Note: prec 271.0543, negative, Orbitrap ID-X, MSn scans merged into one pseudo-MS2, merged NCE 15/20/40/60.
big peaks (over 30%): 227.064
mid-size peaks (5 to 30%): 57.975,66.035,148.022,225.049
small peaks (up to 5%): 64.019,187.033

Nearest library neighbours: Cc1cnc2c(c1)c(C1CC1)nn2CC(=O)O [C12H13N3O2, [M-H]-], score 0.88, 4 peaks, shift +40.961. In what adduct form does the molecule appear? [M-H]-. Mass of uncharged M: 272.0619. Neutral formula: C14H12N2O2S. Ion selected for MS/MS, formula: C14H11N2O2S-. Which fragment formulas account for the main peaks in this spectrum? 227.064 C13H11N2S-, 225.049 C13H9N2S-, 148.022 C8H6NS-, 66.035 C4H4N-. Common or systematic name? 4,6-dimethyl-3-(1H-pyrrol-1-yl)thieno[2,3-b]pyridine-2-carboxylic acid. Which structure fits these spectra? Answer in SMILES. c1(C)cc(C)nc2sc(C(=O)O)c(-n3cccc3)c12.
